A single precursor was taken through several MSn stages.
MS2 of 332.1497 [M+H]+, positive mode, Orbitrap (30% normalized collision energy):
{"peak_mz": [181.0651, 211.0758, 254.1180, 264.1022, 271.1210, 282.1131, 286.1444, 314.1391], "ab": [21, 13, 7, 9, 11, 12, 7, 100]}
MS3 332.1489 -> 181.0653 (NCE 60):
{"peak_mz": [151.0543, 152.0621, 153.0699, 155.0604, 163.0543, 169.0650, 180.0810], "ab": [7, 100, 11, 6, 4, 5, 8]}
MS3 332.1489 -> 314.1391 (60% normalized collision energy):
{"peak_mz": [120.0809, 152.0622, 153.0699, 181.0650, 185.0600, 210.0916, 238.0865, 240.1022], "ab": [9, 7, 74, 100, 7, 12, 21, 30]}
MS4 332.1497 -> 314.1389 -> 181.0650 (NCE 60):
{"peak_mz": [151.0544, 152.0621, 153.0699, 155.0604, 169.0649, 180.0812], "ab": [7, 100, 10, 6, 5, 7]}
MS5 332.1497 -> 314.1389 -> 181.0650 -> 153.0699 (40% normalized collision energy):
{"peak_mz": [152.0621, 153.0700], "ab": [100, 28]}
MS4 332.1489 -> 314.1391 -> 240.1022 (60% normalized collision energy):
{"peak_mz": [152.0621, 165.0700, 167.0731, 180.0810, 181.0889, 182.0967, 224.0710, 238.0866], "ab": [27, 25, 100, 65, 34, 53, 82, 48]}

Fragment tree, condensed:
C18H22NO5+ -(C5H13NO4)-> C13H9O+
C18H22NO5+ -(H2O)-> C18H20NO4+ -(C5H11NO3)-> C13H9O+ -(CO)-> C12H9+
C18H22NO5+ -(H2O)-> C18H20NO4+ -(C3H6O2)-> C15H14NO2+
formula: C18H21NO5
class: Tazettine-type amaryllidaceae alkaloids
name: Tazettine
smiles: COC1C=CC23c4cc5c(cc4COC2(O)CN(C)C3C1)OCO5
